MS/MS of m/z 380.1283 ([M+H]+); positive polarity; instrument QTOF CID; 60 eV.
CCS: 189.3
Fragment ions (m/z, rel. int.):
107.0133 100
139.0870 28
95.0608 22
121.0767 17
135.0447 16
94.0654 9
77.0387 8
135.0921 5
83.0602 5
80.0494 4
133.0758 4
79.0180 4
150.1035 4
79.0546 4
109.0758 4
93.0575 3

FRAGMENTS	139.0870 C7H11N2O+, 135.0447 C8H7O2+, 121.0767 C7H9N2+, 107.0133 C6H3O2+, 95.0608 C5H7N2+
DIAGNOSTIC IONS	77.0387 = phenyl
FORMULA	C17H21N3O5S
RDBE	9
SMILES	O1CCOc2cccc(S(=O)(=O)N3CC(CO)C(c4cnn(C)c4)C3)c21
